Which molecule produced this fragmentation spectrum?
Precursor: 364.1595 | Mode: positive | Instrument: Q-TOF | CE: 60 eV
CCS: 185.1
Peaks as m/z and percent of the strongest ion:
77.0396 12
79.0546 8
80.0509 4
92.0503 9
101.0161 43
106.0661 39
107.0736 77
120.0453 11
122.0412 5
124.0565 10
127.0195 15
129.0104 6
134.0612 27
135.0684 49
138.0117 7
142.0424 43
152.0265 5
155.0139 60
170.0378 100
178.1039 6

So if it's [M+H]+, the molecule itself is 364.1595 - 1.0073 = 363.1522 Da.
formula_candidates=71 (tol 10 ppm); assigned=C19H23ClFN3O; error=+2.4 ppm; rdbe=9
Explaining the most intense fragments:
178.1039 C11H13FN+, loss of C8H11ClN2O
170.0378 C8H9ClNO+, loss of C11H15FN2
155.0139 C7H6ClNO+, loss of C12H18FN2
134.0612 C8H8NO+, loss of C11H16ClFN2
124.0565 C7H7FN+, loss of C12H17ClN2O
120.0453 C7H6NO+, loss of C12H18ClFN2
79.0546 C6H7+, loss of C13H17ClFN3O
We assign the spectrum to N-[1-(5-chloro-6-methoxypyridin-3-yl)ethyl]-1-(3-fluorophenyl)piperidin-4-amine, formula C19H23ClFN3O, SMILES COc1ncc(C(C)NC2CCN(c3cccc(F)c3)CC2)cc1Cl.
Similar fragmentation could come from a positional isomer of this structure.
